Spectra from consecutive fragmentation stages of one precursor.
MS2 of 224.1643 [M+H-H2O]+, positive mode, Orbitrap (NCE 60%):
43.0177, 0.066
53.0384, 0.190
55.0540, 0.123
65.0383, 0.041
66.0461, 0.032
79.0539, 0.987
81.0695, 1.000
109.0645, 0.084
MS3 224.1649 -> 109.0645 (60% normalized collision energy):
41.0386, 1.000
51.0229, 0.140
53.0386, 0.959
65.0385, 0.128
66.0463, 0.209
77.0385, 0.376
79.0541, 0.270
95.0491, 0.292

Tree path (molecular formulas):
C13H22NO2+ -(C6H13NO)-> C7H9O+
- Which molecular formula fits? C13H23NO3
- Structure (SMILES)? CC=CC=C(C)C(=O)NC(CO)C(C)(O)CC
